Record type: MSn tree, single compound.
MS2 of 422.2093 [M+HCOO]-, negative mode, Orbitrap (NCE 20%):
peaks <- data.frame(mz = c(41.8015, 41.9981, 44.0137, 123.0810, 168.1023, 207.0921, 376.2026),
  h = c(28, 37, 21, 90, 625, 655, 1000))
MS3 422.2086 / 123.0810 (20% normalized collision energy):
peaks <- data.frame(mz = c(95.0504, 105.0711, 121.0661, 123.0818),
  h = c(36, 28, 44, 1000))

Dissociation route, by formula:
C24H28N3O4-, minus C16H17N3O3 gives C8H11O-
Formula	C23H27N3O2
Smiles	O=C(NC1CCCCCC1CO)C(c1ccccc1)n1cnc2ccccc21
